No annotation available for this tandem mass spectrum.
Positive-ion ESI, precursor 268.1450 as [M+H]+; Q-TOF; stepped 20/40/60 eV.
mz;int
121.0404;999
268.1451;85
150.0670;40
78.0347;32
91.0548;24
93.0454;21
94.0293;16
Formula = C16H17N3O
Smiles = CC1CN(C(=O)Nc2cccnc2)C1c1ccccc1
